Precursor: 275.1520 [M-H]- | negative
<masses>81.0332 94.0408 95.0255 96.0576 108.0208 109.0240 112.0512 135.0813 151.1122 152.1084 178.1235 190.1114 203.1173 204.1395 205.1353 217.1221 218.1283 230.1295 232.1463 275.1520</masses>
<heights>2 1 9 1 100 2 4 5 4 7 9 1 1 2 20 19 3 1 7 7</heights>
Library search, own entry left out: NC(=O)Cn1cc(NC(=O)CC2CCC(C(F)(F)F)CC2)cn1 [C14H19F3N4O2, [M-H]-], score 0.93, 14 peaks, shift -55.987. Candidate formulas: C11H21FN4O3 (-1.8 ppm), C14H20N4O2 (+2.4 ppm), C9H20F4N4O (+7.1 ppm), C13H24O6 (+7.2 ppm); 9 CHNOPSFCl formulas within 10 ppm. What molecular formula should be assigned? C14H20N4O2. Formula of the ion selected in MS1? C14H19N4O2-. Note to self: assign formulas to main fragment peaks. 232.1463 C13H18N3O-; 152.1084 C9H14NO-; 135.0813 C9H11O-; 112.0512 C4H6N3O-; 108.0208 C4H2N3O-; 95.0255 C4H3N2O-. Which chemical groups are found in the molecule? amide, pyrazole. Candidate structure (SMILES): C(C(=O)Nc1cnn(CC(N)=O)c1)C1CC2CCC1C2. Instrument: Bruker timsTOF Pro 2. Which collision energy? 40 eV. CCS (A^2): 173.4.
